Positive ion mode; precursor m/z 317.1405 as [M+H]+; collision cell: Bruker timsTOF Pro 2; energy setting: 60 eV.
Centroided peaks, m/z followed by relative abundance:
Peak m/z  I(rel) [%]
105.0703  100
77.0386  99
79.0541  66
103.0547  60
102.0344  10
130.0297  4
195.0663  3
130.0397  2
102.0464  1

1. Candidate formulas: C12H22F2O7 (-0.4 ppm), C11H18ClFN8 (+1.7 ppm), C19H16N4O (+2.6 ppm), C8H24N6O3S2 (-6.0 ppm), C12H25FO6S (-7.5 ppm); 46 CHNOPSFCl formulas within 10 ppm
2. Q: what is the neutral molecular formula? C19H16N4O
3. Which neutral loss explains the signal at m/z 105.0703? C11H8N4O
4. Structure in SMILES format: N#Cc1ccc(C(=O)Nc2ccnn2CCc2ccccc2)cc1
